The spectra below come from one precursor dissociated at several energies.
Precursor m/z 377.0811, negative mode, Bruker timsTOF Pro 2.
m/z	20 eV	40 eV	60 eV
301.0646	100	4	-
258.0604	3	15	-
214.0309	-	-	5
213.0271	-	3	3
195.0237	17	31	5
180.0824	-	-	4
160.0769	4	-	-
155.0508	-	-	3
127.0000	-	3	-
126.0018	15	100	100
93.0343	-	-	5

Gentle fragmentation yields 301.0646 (C15H13N2O3S-) as the main ion, while stronger fragmentation makes 126.0018 (C5H4NOS-) the main ion.
What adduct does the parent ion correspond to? [M+HCOO]-
Which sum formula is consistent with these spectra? C16H16N2O4S
Resolved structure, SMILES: NC(=O)c1ccc(C(=O)N2CCOc3ccccc3C2CO)s1
Q: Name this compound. 5-[5-(hydroxymethyl)-2,3,4,5-tetrahydro-1,4-benzoxazepine-4-carbonyl]thiophene-2-carboxamide
